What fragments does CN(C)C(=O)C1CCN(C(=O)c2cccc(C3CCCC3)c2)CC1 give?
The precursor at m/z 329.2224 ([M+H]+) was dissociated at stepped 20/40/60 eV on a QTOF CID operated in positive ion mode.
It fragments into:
| m/z | rel. int. | ion |
|---|---|---|
| 91.055 | 14 | C7H7+ |
| 105.070 | 4 | C8H9+ |
| 115.055 | 4 | C9H7+ |
| 117.071 | 10 | C9H9+ |
| 130.078 | 6 | C10H10+ |
| 145.102 | 12 | C11H13+ |
| 173.097 | 100 | C12H13O+ |
| 329.224 | 56 | C20H29N2O2+ |
Collision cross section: 186.2
